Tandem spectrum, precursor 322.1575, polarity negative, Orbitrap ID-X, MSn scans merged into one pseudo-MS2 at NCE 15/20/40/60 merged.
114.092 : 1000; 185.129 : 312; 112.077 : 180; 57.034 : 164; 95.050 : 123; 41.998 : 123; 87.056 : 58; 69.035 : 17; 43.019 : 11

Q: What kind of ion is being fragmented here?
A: [M-H]-
Q: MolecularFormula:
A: C16H22FN3O3
Q: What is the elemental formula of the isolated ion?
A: C16H21FN3O3-
Q: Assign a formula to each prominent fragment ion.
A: 185.129 C9H17N2O2-; 114.092 C6H12NO-; 112.077 C6H10NO-; 95.050 C6H7O-; 57.034 C3H5O-
Q: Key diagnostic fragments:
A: 41.998 = cyanate
Q: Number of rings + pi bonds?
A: 7
Q: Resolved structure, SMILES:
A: CCNC(=O)NC1CCCC(OC(=O)Nc2ccc(F)cc2)C1
